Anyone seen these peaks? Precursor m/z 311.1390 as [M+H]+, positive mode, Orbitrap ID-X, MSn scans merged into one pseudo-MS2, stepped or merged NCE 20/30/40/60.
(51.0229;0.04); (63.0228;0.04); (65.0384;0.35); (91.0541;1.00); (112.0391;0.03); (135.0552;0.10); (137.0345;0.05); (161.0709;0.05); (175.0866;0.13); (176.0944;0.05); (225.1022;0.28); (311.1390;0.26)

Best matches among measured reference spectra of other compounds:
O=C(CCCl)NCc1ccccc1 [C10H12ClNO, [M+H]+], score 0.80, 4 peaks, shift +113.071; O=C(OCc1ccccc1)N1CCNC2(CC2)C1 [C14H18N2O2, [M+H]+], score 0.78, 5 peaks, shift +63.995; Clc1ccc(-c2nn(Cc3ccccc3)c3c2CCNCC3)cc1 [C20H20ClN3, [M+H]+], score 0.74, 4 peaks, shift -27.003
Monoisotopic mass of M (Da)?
310.1317
Which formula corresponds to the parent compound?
C18H18N2O3
Ion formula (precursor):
C18H19N2O3+
Which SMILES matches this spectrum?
Cc1nc2c(OCc3ccccc3)cccn2c(=O)c1CCO
